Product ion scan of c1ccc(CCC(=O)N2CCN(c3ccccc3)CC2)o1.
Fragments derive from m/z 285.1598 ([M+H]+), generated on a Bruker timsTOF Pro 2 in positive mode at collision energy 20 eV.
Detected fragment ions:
low [<5%]: 120.081 [C8H10N+],161.108 [C10H13N2+],192.103 [C11H14NO2+]
mid [5-30%]: 81.034 [C5H5O+],242.119 [C15H16NO2+]
high [>30%]: 163.124 [C10H15N2+],285.161 [C17H21N2O2+]
